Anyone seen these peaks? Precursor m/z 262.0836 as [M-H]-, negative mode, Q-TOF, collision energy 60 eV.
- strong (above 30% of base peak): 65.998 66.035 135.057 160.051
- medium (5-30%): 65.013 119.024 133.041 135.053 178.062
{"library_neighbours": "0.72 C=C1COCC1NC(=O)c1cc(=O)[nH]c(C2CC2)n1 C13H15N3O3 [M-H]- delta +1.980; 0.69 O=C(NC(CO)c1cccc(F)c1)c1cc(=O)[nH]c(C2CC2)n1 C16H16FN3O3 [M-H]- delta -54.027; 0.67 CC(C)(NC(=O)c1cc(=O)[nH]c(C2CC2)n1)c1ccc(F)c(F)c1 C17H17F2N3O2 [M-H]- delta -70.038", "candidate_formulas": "C12H13N3O4 (+1.0 ppm), C15H12F3N (-5.0 ppm), C10H18NO5P (-5.3 ppm), C11H18ClNO4 (-5.9 ppm); 20 CHNOPSFCl formulas within 10 ppm", "formula": "C12H13N3O4", "smiles": "O=C1CC(NC(=O)c2cc(=O)[nH]c(C3CC3)n2)CO1", "name": "2-cyclopropyl-6-oxo-N-[(3S)-5-oxooxolan-3-yl]-1,6-dihydropyrimidine-4-carboxamide"}
